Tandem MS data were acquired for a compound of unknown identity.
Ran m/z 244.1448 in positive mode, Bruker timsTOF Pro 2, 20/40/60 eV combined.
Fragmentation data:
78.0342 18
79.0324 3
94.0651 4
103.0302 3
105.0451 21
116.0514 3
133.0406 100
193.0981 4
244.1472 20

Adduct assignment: [M+H-H2O]+
Enter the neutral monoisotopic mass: 261.1477
Assigned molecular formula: C14H19N3O2
What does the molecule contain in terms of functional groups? amide; alcohol; nitrile; pyrrolidine
Proposed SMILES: Cn1cc(C#N)cc1C(=O)N1CCCC1C(C)(C)O
